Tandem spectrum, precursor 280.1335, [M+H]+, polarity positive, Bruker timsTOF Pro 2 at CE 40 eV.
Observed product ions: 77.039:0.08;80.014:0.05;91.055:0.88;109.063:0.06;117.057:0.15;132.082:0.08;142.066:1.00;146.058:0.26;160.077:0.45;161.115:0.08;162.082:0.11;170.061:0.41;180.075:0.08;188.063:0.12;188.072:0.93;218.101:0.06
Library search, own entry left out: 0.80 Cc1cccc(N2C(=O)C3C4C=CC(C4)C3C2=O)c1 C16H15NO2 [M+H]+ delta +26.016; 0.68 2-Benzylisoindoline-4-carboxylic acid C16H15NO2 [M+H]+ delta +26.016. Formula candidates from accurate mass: C9H19FN5O2P (+0.7 ppm), C18H17NO2 (+1.1 ppm), C16H16F3N (+9.8 ppm); 20 CHNOPSFCl formulas within 10 ppm. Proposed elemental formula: C18H17NO2. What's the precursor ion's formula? C18H18NO2+. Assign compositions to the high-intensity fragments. 188.072 C11H10NO2+; 142.066 C10H8N+; 91.055 C7H7+. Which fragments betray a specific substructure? 77.039 = phenyl. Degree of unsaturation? 11. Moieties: imide, benzene ring. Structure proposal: Cc1cccc(N2C(=O)C3C(C2=O)C2C=CC3C23CC3)c1.
